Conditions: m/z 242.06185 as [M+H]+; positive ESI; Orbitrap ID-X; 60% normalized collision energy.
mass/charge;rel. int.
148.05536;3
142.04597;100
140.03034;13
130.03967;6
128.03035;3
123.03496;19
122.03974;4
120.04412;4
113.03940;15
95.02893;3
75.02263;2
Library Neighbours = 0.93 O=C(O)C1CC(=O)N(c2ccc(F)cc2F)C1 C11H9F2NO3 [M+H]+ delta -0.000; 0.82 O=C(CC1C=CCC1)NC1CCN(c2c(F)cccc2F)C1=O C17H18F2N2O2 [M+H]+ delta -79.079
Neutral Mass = 241.0550
Formula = C11H9F2NO3
Smiles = O=C(O)C1CC(=O)N(c2c(F)cccc2F)C1
